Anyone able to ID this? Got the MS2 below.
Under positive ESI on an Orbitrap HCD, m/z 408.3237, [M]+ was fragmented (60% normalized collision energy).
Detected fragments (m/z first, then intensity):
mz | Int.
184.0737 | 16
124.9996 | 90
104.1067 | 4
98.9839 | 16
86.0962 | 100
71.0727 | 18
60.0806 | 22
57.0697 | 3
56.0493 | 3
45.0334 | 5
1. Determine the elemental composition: C21H47NO4P+
2. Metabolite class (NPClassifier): Fatty acids; Glycerophospholipids
3. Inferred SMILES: CCCCCCCCCCCCCCCCOP(=O)(O)OCC[N+](C)(C)C
4. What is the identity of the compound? Miltefosine
5. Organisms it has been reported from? Xenorhabdus nematophila, Carica papaya
